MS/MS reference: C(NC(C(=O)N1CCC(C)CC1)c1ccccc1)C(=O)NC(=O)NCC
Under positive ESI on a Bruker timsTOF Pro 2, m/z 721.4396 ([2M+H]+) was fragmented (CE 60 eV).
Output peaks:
mz[98.098] = 4; mz[100.113] = 24; mz[112.111] = 5; mz[118.066] = 6; mz[188.145] = 100; mz[189.067] = 52; mz[189.142] = 7; mz[216.136] = 9; mz[245.166] = 14; mz[316.166] = 34
